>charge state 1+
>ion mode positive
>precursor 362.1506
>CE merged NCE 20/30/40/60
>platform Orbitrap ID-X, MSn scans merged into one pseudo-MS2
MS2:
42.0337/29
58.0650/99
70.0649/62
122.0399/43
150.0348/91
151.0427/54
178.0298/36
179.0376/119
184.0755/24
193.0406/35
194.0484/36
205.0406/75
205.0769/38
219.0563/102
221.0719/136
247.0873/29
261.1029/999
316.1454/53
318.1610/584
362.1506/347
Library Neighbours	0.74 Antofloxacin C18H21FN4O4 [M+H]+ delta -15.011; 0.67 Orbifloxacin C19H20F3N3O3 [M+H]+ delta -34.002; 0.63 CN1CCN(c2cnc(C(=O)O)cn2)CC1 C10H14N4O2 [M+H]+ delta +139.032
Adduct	[M+H]+
Formula	C18H20FN3O4
Fragments	318.1610 C17H21FN3O2+; 261.1029 C14H14FN2O2+; 221.0719 C11H10FN2O2+
Neutral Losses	CO2 (carbon dioxide) to 318.1610
Class	Quinolines and derivatives / Quinoline carboxylic acids
Smiles	CC1COc2c(N3CCN(C)CC3)c(F)cc3c(=O)c(C(=O)O)cn1c23
Name	Levofloxacin
Reported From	Streptomyces hygroscopicus
